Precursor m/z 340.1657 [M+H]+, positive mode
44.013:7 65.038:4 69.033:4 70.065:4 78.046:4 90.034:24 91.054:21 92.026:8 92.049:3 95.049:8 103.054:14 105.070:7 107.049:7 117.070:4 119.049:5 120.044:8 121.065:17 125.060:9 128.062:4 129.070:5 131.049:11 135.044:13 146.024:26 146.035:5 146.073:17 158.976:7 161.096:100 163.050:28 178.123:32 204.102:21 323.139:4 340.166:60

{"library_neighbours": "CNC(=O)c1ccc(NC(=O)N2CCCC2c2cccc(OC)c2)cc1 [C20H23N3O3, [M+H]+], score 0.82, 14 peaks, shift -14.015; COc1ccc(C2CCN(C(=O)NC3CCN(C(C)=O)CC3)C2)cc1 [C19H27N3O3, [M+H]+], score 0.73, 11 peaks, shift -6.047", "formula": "C19H21N3O3", "smiles": "COc1ccc(C2CCN(C(=O)Nc3ccc(C(N)=O)cc3)C2)cc1", "instrument": "Orbitrap ID-X, MSn scans merged into one pseudo-MS2", "collision_energy": "stepped or merged NCE 20/30/40/60"}
